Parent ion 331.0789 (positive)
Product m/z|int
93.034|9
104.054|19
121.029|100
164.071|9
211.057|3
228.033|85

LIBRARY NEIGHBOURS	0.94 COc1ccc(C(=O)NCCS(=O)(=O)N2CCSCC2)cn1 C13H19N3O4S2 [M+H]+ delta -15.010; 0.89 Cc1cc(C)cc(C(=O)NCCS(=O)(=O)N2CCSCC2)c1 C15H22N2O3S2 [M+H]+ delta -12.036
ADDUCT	[M+H]+
NEUTRAL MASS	330.0708
FORMULA	C13H18N2O4S2
PRECURSOR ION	C13H19N2O4S2+
GROUPS	amide, phenol, sulfonamide, thioether, benzene ring
SMILES	C1CSCCN1S(=O)(=O)CCNC(=O)c1ccccc1O
NAME	2-hydroxy-N-[2-(thiomorpholine-4-sulfonyl)ethyl]benzamide
INSTRUMENT	Bruker timsTOF Pro 2
COLLISION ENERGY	20/40/60 eV combined
CCS	175.3
